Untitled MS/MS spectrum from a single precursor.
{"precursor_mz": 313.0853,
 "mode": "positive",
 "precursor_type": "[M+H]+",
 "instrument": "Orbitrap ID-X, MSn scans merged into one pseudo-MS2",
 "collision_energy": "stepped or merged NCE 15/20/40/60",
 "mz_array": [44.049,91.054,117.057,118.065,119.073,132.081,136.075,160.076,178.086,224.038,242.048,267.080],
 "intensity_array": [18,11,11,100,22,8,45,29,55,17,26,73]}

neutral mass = 312.0780
fragments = 267.080 C12H15N2O3S+, 160.076 C10H10NO+, 118.065 C8H8N+
diagnostic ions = 91.054 = benzyl/tropylium
formula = C13H16N2O5S
rdbe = 7
groups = carboxylic acid; amide; sulfonamide; benzene ring
smiles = CC(=O)N1CCc2ccc(S(=O)(=O)N(C)CC(=O)O)cc21
